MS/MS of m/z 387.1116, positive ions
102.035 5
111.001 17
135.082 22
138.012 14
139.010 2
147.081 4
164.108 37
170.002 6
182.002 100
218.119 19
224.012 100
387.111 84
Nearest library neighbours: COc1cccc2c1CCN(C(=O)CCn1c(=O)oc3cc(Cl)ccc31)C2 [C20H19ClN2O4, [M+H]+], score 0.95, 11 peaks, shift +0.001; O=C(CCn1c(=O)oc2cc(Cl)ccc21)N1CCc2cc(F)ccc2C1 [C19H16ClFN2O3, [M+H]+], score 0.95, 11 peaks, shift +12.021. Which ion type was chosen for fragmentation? [M+H]+. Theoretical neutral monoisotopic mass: 386.1033. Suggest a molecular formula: C20H19ClN2O4. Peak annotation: 224.012 C10H7ClNO3+, 218.119 C13H16NO2+, 182.002 C8H5ClNO2+, 164.108 C10H14NO+, 135.082 C9H11O+. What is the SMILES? COc1ccc2c(c1)CN(C(=O)CCn1c(=O)oc3cc(Cl)ccc31)CC2. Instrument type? Bruker timsTOF Pro 2. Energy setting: 20/40/60 eV combined. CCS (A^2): 195.6.
